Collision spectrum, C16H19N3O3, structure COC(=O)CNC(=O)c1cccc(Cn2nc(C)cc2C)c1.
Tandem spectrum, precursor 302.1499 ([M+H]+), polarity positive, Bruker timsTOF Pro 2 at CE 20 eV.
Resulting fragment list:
m/z (Th)	Relative intensity	assignment
119.0494	8	C8H7O+
206.0815	33	C11H12NO3+
213.1027	100	C13H13N2O+
302.1503	45	C16H20N3O3+
